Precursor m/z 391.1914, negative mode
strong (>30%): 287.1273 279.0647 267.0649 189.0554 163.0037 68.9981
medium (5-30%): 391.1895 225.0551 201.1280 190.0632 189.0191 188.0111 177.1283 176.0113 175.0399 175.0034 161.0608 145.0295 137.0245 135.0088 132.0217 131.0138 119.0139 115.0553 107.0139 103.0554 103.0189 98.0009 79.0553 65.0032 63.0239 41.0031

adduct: [M-H]-
formula: C25H28O4
fragments: 287.1273 C17H19O4-, 267.0649 C16H11O4-, 163.0037 C8H3O4-
class: Phenylpropanoids and polyketides > Flavonoids > Flavans
smiles: CC(C)=CCCC(C)=CCc1c(O)cc(O)c2c1OC(c1ccccc1)CC2=O
name: 8-[(2E)-3,7-dimethylocta-2,6-dienyl]-5,7-dihydroxy-2-phenyl-2,3-dihydrochromen-4-one
reported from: Helichrysum hyphocephalum, Boesenbergia rotunda
instrument: Orbitrap ID-X, MSn scans merged into one pseudo-MS2
collision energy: stepped or merged NCE 20/40/45/60
